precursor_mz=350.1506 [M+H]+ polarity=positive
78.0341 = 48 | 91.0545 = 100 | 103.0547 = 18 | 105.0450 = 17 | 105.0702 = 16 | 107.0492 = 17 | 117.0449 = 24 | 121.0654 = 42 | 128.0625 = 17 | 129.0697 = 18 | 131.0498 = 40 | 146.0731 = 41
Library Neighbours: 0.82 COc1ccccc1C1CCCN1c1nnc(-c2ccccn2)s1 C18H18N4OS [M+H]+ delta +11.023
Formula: C20H19N3O3
Fragments: 146.0731 C8H8N3+; 131.0498 C9H7O+; 121.0654 C8H9O+; 91.0545 C7H7+; 78.0341 C5H4N+
Diagnostic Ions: 91.0545 = benzyl/tropylium
Groups: amide, methoxy, benzene ring, pyridine, pyrrolidine
Smiles: COc1ccccc1C1CCN(C(=O)c2cc(-c3ccccn3)no2)C1
Instrument: Bruker timsTOF Pro 2
Collision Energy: 60 eV
Ccs: 194.7
